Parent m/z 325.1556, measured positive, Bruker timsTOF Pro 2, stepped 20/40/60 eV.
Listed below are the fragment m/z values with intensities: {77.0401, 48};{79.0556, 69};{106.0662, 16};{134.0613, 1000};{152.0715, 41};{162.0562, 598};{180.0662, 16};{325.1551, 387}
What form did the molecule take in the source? [M+H]+. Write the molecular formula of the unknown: C19H20N2O3. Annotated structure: O=C(c1cc2c(cn1)OCCC2)N(c1ccccc1)C1CCOC1.
